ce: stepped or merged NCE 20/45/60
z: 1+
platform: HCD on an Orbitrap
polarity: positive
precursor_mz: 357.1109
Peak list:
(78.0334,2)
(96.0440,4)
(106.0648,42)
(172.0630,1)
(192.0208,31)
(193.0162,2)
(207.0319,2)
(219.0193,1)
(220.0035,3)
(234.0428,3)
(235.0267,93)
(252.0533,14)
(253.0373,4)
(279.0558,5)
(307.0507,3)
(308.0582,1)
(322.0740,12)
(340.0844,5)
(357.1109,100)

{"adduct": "[M+H]+", "neutral_mass": "356.1040", "formula": "C18H17ClN4O2", "name": "(R)-7-chloro-6-methoxy-4-((1-(pyridin-2-yl)ethyl)amino)quinoline-3-carboxamide", "smiles": "COc1cc2c(NC(C)c3ccccn3)c(C(N)=O)cnc2cc1Cl"}
